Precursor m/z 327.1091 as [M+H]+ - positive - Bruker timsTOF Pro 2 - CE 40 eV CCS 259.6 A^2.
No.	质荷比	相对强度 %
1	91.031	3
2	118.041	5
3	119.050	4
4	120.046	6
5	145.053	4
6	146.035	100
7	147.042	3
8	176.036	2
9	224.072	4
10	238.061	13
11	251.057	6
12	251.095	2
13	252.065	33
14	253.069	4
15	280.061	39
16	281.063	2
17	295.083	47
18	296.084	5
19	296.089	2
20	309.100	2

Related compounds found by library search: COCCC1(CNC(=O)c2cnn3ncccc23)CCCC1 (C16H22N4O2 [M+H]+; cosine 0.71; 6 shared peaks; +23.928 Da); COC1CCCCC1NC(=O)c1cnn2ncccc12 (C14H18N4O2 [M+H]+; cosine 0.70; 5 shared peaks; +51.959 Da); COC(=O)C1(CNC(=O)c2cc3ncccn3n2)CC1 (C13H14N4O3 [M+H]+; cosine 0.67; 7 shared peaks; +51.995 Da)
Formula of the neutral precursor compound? C16H14N4O4
Precursor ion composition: C16H15N4O4+
Write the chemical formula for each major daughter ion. 295.083 C15H11N4O3+; 251.057 C13H7N4O2+; 238.061 C13H8N3O2+; 146.035 C7H4N3O+; 120.046 C7H6NO+
What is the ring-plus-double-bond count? 12
Structure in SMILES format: COC(=O)c1cc(OC)ccc1NC(=O)c1cn2cccnc2n1
Compound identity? methyl 2-{imidazo[1,2-a]pyrimidine-2-amido}-5-methoxybenzoate
